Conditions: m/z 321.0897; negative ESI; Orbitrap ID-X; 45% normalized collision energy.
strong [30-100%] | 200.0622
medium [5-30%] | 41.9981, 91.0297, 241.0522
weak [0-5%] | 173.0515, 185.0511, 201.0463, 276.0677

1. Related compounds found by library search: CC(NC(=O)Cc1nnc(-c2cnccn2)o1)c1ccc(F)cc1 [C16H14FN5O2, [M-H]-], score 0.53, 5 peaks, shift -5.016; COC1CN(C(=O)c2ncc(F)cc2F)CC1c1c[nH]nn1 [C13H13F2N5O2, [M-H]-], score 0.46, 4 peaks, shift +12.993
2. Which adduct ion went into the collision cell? [M-H]-
3. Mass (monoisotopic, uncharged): 322.0978
4. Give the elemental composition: C16H11FN6O
5. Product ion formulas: 200.0622 C11H7FN3-, 185.0511 C11H6FN2-, 91.0297 C5H3N2-, 41.9981 CNO-
6. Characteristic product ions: 41.9981 = cyanate
7. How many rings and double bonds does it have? 14
8. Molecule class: Organoheterocyclic compounds > Diazanaphthalenes > Benzodiazines
9. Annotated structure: O=C(NNc1nc2cc(F)ccc2n2cccc12)c1cnccn1
